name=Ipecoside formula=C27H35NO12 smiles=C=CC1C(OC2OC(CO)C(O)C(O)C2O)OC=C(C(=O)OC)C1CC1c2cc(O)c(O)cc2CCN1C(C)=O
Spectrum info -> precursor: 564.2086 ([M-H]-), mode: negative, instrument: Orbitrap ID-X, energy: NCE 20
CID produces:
Tall (30-100%): 127.0400; 564.2065 | Medium (5-30%): 95.0501; 162.0559; 300.0858; 300.1228; 332.1122; 370.1271; 402.1538 | Short (0-5%): 204.0657; 220.0973; 384.1433
